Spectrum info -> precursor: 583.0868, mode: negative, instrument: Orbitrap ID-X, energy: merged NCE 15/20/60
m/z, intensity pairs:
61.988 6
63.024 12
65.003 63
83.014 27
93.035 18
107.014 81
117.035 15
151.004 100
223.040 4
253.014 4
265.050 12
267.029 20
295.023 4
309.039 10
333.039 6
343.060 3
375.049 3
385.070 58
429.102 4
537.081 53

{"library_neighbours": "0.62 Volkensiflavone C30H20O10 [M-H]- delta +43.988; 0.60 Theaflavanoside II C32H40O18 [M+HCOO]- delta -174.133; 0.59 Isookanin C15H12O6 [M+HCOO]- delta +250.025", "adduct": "[M+HCOO]-", "candidate_formulas": "C18H26F3O11PS (+0.1 ppm), C30H18O10 (-2.6 ppm), C15H22N8O10S2 (-2.7 ppm), C21H23ClN6O5S2 (+4.8 ppm); 380 CHNOPSFCl formulas within 5 ppm", "formula": "C30H18O10", "neutral_losses": "CH2O2 (formic acid from the adduct) to 537.081", "class": "Flavonoids / Biflavonoids and polyflavonoids", "smiles": "O=c1c(-c2c(O)cc(O)c3c(=O)cc(-c4ccc(O)cc4)oc23)c(-c2ccc(O)cc2)oc2cc(O)cc(O)c12", "name": "3,8'-Biapigenin"}
